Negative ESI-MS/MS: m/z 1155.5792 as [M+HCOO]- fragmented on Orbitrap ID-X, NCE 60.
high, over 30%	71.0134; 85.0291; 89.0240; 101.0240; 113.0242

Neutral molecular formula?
C53H90O24
Q: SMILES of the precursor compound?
O1CC(O)C(O)C(O)C1OC(CCC(C)C1CCC2(C)C3C(O)CC4C(C)(C)C(OC5OC(CO)C(OC6OC(CO)C(O)C(O)C6O)C(O)C5O)CC(O)C45CC35CCC12C)C(C)(C)OC1OC(CO)C(O)C(O)C1O
